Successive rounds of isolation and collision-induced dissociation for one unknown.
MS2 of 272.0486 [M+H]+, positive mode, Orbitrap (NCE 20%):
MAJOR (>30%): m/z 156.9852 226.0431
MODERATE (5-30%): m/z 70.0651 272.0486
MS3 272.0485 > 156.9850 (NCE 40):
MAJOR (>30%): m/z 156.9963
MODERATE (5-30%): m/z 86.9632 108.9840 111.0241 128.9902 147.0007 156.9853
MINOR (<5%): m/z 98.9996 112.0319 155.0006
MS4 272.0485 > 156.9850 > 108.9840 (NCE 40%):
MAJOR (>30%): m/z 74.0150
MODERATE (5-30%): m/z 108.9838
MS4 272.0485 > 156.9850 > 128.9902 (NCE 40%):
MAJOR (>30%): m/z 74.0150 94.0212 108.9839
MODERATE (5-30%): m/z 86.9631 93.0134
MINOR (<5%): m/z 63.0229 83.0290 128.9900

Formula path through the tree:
C12H12ClFNO3+ -(C5H9NO2)-> C7H3ClFO+ -(CHFO)-> C6H2Cl+
C12H12ClFNO3+ -(C5H9NO2)-> C7H3ClFO+ -(CO)-> C6H3ClF+
What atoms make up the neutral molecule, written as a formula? C12H11ClFNO3. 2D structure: O=C(O)C1CCCN1C(=O)c1cccc(F)c1Cl.
